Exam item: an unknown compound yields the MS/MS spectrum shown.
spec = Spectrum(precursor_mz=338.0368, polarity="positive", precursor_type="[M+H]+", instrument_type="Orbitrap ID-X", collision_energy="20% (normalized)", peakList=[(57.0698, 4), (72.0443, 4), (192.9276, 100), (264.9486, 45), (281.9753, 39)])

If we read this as [M+H]+, the neutral should be 338.0368 - 1.0073 = 337.0295 Da.
Mass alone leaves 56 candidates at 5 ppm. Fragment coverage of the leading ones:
C8H16FNO8S2 -1.8 ppm, 100%
C12H11N5O3S2 -2.4 ppm, 48%
C12H17ClNO4PS -2.7 ppm, 100%
C13H17Cl2NO3S -3.3 ppm, 100%
Both C13H17Cl2NO3S and C8H16FNO8S2 annotate the same product ions, yet the formula is C13H17Cl2NO3S (-3.3 ppm, RDBE 5).
Explaining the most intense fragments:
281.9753 C9H10Cl2NO3S+, loss of butene (C4H8)
264.9486 C9H7Cl2O3S+, loss of C4H11N
192.9276 C6H3Cl2OS+, loss of C7H15NO2
72.0443 C3H6NO+, loss of C10H12Cl2O2S
57.0698 C4H9+, loss of C9H9Cl2NO3S; butyl cation
The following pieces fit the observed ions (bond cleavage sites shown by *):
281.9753 *NC(=O)CCS(=O)(=O)c1cc(Cl)ccc1Cl
264.9486 *C(=O)CCS(=O)(=O)c1cc(Cl)ccc1Cl
72.0443 *CCC(=O)N*
57.0698 *C(C)(C)C
Our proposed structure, CC(C)(C)NC(=O)CCS(=O)(=O)c1cc(Cl)ccc1Cl, matches the formula C13H17Cl2NO3S.
